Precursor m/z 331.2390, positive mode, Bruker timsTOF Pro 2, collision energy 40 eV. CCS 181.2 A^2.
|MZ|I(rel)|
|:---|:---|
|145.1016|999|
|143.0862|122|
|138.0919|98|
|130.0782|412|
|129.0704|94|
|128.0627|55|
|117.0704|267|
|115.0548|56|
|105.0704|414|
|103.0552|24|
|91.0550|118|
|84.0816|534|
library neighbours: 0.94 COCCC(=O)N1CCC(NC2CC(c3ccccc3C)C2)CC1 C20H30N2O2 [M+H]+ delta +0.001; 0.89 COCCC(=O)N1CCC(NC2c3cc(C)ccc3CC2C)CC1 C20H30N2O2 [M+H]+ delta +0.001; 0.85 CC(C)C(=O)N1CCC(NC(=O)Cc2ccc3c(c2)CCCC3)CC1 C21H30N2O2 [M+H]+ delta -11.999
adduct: [M+H]+
formula: C20H30N2O2
smiles: COCCC(=O)N1CCC(NC2CC(c3cccc(C)c3)C2)CC1
